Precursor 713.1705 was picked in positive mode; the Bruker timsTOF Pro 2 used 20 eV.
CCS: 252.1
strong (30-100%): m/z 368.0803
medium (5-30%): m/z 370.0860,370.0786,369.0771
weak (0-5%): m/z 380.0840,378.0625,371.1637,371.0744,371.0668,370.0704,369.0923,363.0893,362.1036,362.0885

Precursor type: [2M+Na]+. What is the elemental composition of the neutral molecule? C14H20ClN3O3S. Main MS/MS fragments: 368.0803 C14H20ClN3NaO3S+.
